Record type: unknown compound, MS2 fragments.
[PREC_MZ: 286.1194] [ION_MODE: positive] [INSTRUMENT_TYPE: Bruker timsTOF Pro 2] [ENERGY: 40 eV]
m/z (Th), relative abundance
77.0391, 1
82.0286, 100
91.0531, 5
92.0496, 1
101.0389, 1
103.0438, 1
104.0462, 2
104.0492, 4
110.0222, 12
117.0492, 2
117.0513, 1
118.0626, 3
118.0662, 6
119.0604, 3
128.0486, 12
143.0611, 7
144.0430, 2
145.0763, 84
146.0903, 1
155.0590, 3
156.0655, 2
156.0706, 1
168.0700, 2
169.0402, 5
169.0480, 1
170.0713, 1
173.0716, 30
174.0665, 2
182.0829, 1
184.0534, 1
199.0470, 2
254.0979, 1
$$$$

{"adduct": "[M+H]+", "formula": "C15H15N3O3", "smiles": "C(#N)c1ccc(N(CCOC)C(=O)c2cc(C)no2)cc1"}
